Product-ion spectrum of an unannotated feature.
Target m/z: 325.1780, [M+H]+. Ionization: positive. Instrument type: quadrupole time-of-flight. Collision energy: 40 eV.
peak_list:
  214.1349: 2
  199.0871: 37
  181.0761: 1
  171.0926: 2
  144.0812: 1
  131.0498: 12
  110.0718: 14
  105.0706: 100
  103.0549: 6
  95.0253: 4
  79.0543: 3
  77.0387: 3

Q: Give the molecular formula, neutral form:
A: C17H20N6O
Q: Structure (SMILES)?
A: CCc1nc(CNC(=O)c2ccn(CCc3ccccc3)n2)n[nH]1
Q: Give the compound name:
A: N-[(5-ethyl-1H-1,2,4-triazol-3-yl)methyl]-1-(2-phenylethyl)-1H-pyrazole-3-carboxamide
